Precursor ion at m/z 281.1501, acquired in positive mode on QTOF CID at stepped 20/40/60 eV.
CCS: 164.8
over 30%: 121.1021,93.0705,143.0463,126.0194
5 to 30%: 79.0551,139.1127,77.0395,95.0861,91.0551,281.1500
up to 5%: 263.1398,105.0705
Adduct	[M+H]+
Precursor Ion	C14H21N2O4+
Formula	C14H20N2O4
Smiles	O=C(NC1CCOC12CCCCC2)c1cc(CO)on1
Name	5-(hydroxymethyl)-N-{1-oxaspiro[4.5]decan-4-yl}-1,2-oxazole-3-carboxamide
